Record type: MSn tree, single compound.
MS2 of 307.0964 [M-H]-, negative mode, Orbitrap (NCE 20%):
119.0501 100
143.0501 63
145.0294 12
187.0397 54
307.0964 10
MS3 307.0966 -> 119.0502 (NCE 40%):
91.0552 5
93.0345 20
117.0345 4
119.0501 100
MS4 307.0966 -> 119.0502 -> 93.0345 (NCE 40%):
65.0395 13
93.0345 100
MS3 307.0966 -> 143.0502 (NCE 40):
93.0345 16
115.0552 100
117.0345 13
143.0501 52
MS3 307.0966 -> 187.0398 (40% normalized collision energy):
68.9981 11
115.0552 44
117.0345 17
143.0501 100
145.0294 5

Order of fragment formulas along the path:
C19H15O4- -(C11H8O3)-> C8H7O- -(C2H2)-> C6H5O-
C19H15O4- -(C9H8O3)-> C10H7O-
C19H15O4- -(C8H8O)-> C11H7O3-
FORMULA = C19H16O4
CLASS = Phenylpropanoids and polyketides > Diarylheptanoids > Linear diarylheptanoids
NP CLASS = Shikimates and Phenylpropanoids; Diarylheptanoids; Linear diarylheptanoids
SMILES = O=C(C=Cc1ccc(O)cc1)CC(=O)C=Cc1ccc(O)cc1
NAME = Bisdemethoxycurcumin
